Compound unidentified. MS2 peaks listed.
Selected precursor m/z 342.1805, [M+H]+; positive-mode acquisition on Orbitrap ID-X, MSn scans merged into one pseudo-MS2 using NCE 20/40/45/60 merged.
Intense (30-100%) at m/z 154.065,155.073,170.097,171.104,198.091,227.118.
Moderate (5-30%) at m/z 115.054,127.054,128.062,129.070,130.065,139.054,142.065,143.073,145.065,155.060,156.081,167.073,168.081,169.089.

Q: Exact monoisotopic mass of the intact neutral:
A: 341.1739
Q: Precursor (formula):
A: C19H24N3O3+
Q: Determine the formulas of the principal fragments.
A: 227.118 C14H15N2O+; 198.091 C13H12NO+; 171.104 C12H13N+; 170.097 C12H12N+; 168.081 C12H10N+; 155.073 C11H9N+; 154.065 C11H8N+; 143.073 C10H9N+
Q: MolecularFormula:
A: C19H23N3O3
Q: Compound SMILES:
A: CCc1nc2ccccc2c(C(=O)NCC(=O)N2CCOCC2)c1C
